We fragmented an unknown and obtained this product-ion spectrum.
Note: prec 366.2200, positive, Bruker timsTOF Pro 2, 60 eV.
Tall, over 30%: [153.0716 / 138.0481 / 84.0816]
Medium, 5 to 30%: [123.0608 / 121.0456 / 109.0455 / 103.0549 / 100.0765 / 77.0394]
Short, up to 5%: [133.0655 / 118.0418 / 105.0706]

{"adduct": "[M+H]+", "neutral_mass": "365.2115", "diagnostic_ions": "109.0455 = fluorobenzyl; 100.0765 = methylene-morpholinium", "formula": "C19H28FN3O3", "groups": "methoxy, tertiary amine, urea, benzene ring, morpholine, pyrrolidine, aryl fluoride", "smiles": "c1cc(OC)c(F)cc1CCNC(=O)N1CCCC1CN1CCOCC1"}
